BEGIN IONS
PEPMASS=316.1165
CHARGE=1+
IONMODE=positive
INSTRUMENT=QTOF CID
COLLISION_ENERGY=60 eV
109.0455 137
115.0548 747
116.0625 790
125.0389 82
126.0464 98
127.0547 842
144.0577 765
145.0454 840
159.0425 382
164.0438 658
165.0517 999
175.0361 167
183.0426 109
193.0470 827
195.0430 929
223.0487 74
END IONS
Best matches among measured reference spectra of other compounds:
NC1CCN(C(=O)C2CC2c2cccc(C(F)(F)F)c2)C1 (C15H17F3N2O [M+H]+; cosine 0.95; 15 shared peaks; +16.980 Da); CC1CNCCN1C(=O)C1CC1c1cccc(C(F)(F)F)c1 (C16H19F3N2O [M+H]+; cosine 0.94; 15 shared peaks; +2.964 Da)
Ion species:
[M+H]+
Molecular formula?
C15H16F3NO3
Which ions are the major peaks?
164.0438 C10H6F2+, 159.0425 C8H6F3+, 145.0454 C10H6F+, 127.0547 C10H7+, 116.0625 C9H8+
Annotation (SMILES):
CC(CNC(=O)C1CC1c1ccc(C(F)(F)F)cc1)C(=O)O
